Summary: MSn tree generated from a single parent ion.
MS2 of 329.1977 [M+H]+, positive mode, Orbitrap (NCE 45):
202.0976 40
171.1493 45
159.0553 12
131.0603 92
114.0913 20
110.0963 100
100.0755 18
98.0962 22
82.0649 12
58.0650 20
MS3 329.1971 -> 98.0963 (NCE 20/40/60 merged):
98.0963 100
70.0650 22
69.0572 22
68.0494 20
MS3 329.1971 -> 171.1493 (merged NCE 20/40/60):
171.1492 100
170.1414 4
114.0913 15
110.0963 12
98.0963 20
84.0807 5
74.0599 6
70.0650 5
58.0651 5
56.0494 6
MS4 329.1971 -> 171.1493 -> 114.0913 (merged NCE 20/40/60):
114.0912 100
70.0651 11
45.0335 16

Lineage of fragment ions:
C18H25N4O2+ -(C12H13N3O2)-> C6H12N+
C18H25N4O2+ -(C9H6N2O)-> C9H19N2O+ -(C3H7N)-> C6H12NO+
{"formula": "C18H24N4O2", "smiles": "C12CCN(CC)CC1N(C(=O)Cc1ccc3cn[nH]c3c1)CCO2"}
